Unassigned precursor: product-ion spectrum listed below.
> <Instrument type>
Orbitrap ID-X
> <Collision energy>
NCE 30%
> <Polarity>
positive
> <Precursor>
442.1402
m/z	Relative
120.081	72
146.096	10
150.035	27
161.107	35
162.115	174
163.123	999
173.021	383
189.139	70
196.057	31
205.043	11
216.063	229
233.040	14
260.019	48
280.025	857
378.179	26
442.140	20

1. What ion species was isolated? [M+H]+
2. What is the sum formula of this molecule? C20H22F3N3O3S
3. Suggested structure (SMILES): O=C(NCCS(=O)(=O)N1CCN(c2ccccc2)CC1)c1ccccc1C(F)(F)F
